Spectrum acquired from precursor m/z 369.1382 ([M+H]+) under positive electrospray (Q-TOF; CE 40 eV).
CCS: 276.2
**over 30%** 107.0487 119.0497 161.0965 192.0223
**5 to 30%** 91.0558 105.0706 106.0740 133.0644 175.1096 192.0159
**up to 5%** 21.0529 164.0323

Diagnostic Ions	91.0558 = benzyl/tropylium
Formula	C19H20N4O2S
Groups	amide, benzene ring, pyrazole, thiazole
Smiles	Cn1cc(-c2nc(C(=O)NC3CC(C)(C)Oc4ccccc43)cs2)cn1
Name	N-(2,2-dimethyl-3,4-dihydro-2H-1-benzopyran-4-yl)-2-(1-methyl-1H-pyrazol-4-yl)-1,3-thiazole-4-carboxamide
